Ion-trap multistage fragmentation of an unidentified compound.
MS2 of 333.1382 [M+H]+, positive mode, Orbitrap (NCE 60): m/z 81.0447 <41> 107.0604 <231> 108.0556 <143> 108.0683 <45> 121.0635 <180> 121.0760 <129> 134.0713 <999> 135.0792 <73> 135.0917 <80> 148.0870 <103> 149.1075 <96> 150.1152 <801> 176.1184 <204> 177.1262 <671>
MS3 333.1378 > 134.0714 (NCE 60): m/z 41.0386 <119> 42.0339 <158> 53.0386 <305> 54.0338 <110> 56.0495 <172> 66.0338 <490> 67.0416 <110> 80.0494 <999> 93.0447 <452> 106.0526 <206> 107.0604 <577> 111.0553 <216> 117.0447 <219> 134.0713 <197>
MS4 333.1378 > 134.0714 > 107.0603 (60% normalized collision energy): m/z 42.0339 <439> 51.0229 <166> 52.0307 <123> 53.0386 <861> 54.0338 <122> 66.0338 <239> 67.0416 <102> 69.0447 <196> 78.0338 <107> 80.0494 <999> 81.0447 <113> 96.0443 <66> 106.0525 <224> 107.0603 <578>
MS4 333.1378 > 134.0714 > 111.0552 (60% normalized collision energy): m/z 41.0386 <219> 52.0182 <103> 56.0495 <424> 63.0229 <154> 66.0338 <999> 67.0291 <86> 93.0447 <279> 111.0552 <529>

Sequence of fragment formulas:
C16H21N4O2S+ -(C9H13NO2S)-> C7H8N3+ -(CHN)-> C6H7N2+
Provide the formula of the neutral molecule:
C16H20N4O2S
Inferred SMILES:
Cc1ccc(S(=O)(=O)Nc2ccc(N3CCCCC3)nc2)cn1
